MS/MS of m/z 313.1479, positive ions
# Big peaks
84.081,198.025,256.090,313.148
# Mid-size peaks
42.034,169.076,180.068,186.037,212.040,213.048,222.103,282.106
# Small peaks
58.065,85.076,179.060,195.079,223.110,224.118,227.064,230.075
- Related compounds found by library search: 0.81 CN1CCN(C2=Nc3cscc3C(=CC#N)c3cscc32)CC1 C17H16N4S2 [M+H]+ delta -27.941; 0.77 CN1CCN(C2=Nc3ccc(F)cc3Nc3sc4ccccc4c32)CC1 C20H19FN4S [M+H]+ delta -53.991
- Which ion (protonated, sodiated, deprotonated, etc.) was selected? [M+H]+
- Assigned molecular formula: C17H20N4S
- Suggested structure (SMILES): Cc1cc2c(s1)Nc1ccccc1N=C2N1CCN(C)CC1
- Which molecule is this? olanzapine
- Instrument: Orbitrap ID-X
- CE: merged NCE 20/30/45/60
